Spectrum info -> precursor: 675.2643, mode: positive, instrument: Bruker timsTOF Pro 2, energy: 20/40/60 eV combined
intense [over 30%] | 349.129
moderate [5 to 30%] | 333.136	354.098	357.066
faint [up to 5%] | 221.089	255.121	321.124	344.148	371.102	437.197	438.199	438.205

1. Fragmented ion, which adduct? [2M+Na]+
2. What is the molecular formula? C17H18N4O3
